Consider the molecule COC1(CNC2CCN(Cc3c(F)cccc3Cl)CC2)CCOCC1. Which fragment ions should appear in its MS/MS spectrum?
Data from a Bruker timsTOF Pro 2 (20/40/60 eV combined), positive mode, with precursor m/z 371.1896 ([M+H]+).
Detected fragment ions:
#1 143.007[100.0] C7H5ClF+
#2 371.190[44.6] C19H29ClFN2O2+
#3 226.080[37.4] C12H14ClFN+
#4 198.049[17.3] C10H10ClFN+
#5 339.163[3.2] C18H25ClFN2O+
#6 224.064[3.1] C12H12ClFN+
